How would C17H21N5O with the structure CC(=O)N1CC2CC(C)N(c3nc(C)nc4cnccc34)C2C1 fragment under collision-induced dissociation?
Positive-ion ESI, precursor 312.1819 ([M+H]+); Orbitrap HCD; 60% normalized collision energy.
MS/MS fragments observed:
s, 30-100%: 68.0492 [C4H6N+]	110.0961 [C7H12N+]	161.0819 [C8H9N4+]	185.0819 [C10H9N4+]
m, 5-30%: 81.0696 [C6H9+]	91.0539 [C7H7+]	93.0696 [C7H9+]	108.0805 [C7H10N+]	144.0553 [C8H6N3+]	146.0710 [C8H8N3+]	160.0868	173.0819 [C9H9N4+]	186.0897 [C10H10N4+]	187.0976 [C10H11N4+]	197.0820 [C11H9N4+]	211.0977 [C12H11N4+]	253.1446 [C15H17N4+]	270.1712 [C15H20N5+]	312.1817 [C17H22N5O+]
w, 0-5%: 70.0649 [C4H8N+]
